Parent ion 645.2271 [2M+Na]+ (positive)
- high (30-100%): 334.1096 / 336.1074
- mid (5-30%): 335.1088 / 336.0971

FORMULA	C15H19ClFN3O
PRECURSOR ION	C30H38Cl2F2N6NaO2+
RDBE	7
INSTRUMENT	Bruker timsTOF Pro 2
COLLISION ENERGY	20 eV
CCS	234.3
